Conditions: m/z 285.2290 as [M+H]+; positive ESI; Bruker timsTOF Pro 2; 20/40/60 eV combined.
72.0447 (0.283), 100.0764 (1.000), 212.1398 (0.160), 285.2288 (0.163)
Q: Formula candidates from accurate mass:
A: C14H28N4O2 (+1.8 ppm)
Q: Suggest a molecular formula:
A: C14H28N4O2
Q: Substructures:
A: urea; piperazine
Q: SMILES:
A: CCN(CC)C(=O)N1CCN(C(=O)N(CC)CC)CC1
